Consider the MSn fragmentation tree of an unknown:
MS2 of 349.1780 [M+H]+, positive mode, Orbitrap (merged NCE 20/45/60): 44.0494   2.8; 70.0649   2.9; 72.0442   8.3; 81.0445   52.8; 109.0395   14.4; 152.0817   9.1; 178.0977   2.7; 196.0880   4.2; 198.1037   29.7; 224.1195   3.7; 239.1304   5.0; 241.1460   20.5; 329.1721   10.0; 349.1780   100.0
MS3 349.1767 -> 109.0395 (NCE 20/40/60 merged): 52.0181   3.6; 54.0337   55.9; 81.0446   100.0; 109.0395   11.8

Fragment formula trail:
C16H22FN6O2+ -(C11H17FN4O)-> C5H5N2O+
1. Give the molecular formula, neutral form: C16H21FN6O2
2. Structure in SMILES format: C(C(=O)N1CCN(c2nc(C(C)C)c(F)c(=O)[nH]2)CC1)n1cccn1
3. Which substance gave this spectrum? 5-fluoro-6-(propan-2-yl)-2-{4-[2-(1H-pyrazol-1-yl)acetyl]piperazin-1-yl}-3,4-dihydropyrimidin-4-one
